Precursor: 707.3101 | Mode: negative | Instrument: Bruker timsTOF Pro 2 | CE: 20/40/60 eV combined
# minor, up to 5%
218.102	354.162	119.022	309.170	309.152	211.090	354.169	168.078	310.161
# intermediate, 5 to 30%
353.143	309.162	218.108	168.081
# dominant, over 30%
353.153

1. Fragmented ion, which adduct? [2M-H]-
2. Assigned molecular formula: C20H22N2O4
3. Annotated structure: O=C(O)c1cc(C(=O)N(Cc2ccccc2)CC2CCOCC2)ccn1
4. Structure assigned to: 4-{benzyl[(oxan-4-yl)methyl]carbamoyl}pyridine-2-carboxylic acid
